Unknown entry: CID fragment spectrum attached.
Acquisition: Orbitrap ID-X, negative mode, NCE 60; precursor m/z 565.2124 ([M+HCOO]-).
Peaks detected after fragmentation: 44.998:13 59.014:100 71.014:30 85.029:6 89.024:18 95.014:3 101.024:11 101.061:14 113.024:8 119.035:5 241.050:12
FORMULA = C23H36O13
SMILES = CC(=O)OCC1(O)C(O)CC2C(COC3OC(CO)C(O)C(O)C3O)=COC(OC(=O)CC(C)C)C21
